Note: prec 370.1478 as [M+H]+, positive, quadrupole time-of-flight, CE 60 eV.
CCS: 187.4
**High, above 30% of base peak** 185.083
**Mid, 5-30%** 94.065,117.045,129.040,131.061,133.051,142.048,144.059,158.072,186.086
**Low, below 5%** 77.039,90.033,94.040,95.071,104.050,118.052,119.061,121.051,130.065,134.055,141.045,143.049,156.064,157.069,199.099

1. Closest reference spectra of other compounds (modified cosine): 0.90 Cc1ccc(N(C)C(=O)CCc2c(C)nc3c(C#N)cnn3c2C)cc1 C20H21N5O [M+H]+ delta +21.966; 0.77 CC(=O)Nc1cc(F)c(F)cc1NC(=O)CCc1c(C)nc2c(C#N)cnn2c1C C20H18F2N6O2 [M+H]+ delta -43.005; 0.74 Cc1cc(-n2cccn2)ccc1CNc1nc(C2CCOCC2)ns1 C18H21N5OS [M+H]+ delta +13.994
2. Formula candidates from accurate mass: C19H17F2N5O (+1.1 ppm), C10H20F5N5O4 (-8.2 ppm), C8H23ClF3N9S (-8.8 ppm); 81 CHNOPSFCl formulas within 10 ppm
3. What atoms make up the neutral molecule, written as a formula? C19H17F2N5O
4. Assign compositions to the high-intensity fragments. 158.072 C9H8N3+; 142.048 C7H6F2N+; 131.061 C8H7N2+; 129.040 C6H5F2N+; 104.050 C7H6N+
5. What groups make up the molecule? amide, nitrile, benzene ring, pyrazole, pyrimidine, aryl fluoride
6. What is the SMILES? Cc1nc2c(C#N)cnn2c(C)c1CCC(=O)N(C)c1cc(F)ccc1F
